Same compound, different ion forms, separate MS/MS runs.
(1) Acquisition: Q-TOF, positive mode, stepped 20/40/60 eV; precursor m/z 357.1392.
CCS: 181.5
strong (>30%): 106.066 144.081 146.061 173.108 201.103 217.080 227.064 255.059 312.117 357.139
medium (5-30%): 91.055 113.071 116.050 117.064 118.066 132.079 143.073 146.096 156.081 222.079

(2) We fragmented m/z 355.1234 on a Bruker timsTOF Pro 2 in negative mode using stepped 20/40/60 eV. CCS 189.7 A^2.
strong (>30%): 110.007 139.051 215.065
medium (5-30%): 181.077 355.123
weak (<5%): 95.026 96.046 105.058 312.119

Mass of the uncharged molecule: 356.1319 from 357.1392 as [M+H]+; 356.1307 from 355.1234 as [M-H]-.
1. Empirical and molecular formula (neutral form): C18H20N4O2S
2. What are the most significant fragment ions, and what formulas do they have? from the [M+H]+ precursor, 312.117 C17H18N3OS+; 217.080 C12H13N2S+; 201.103 C12H13N2O+; 173.108 C11H13N2+; 106.066 C7H8N+
3. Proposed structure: NC(=O)C1(NCC(=O)Nc2cccc(CSc3ccccn3)c2)CC1
